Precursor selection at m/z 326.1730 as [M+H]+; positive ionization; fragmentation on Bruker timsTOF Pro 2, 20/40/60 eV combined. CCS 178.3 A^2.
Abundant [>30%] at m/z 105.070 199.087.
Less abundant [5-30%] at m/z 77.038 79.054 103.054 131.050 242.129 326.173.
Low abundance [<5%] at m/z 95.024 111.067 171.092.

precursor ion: C16H20N7O+
fragments: 242.129 C14H16N3O+; 199.087 C12H11N2O+; 105.070 C8H9+; 103.054 C8H7+; 79.054 C6H7+
formula: C16H19N7O
smiles: n1nc(C(C)NC(=O)c2ccn(CCc3ccccc3)n2)n(C)n1
